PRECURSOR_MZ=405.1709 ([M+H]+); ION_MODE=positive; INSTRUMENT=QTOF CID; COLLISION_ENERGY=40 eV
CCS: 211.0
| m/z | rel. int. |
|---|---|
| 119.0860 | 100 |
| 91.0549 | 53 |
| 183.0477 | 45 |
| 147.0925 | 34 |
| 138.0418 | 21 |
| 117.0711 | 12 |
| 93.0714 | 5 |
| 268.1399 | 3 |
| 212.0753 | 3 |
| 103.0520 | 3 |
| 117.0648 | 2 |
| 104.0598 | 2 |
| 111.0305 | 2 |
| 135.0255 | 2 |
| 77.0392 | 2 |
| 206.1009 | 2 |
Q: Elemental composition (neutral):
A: C18H24N6O3S
Q: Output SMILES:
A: CC(C)CC(NS(=O)(=O)c1ccc(C(C)C)cc1)c1nc(-c2nnc[nH]2)no1
